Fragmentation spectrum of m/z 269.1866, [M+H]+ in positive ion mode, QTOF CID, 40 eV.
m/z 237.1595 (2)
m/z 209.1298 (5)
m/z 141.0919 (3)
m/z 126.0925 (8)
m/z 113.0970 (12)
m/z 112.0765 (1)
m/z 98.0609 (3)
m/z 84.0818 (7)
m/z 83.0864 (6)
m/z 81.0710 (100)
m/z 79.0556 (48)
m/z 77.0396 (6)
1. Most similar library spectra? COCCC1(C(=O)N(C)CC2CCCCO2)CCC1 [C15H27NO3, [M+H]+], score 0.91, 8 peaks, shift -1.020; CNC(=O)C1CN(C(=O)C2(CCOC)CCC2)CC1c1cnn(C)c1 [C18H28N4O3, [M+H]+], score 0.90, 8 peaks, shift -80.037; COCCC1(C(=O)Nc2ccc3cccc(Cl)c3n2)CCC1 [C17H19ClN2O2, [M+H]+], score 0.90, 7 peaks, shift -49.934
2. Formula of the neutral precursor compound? C14H24N2O3
3. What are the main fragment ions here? 209.1298 C11H17N2O2+; 126.0925 C7H12NO+; 113.0970 C7H13O+; 84.0818 C5H10N+; 83.0864 C6H11+; 81.0710 C6H9+; 79.0556 C6H7+; 77.0396 C6H5+
4. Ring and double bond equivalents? 4
5. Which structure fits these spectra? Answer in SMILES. COCCC1(C(=O)NC2CCCCNC2=O)CCC1
